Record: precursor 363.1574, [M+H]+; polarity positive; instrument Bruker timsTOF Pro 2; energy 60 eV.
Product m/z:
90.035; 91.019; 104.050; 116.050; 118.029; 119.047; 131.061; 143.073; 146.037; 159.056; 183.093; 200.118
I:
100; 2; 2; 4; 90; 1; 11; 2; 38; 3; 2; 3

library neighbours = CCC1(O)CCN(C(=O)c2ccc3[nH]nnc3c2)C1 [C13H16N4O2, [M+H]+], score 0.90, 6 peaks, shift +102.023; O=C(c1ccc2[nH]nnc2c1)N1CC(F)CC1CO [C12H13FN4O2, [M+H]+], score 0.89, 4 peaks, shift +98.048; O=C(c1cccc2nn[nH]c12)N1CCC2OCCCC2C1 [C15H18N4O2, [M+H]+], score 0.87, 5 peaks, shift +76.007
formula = C19H18N6O2
rdbe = 14
smiles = c1cc(CC#N)ccc1NC(=O)CCCNC(=O)c1ccc2[nH]nnc2c1
